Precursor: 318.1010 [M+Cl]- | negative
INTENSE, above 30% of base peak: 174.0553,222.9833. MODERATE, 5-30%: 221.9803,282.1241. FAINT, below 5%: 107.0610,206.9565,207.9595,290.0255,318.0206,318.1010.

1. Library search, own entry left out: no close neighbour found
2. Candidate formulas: C8H21N5O4S (+0.6 ppm), C11H18ClN7 (+1.3 ppm), C16H17N3O2 (-1.7 ppm), C9H17N9S (-4.1 ppm), C11H20F3N3S (-5.0 ppm); 10 CHNOPSFCl formulas within 5 ppm
3. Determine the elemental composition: C16H17N3O2
4. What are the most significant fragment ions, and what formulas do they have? 282.1241 C16H16N3O2-, 174.0553 C10H8NO2-, 107.0610 C6H7N2-
5. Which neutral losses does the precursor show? ClH (hydrogen chloride) to 282.1241
6. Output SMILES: Cc1cnccc1NC(=O)NC1c2ccccc2CC1O
7. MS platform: Orbitrap ID-X
8. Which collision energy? 20% (normalized)
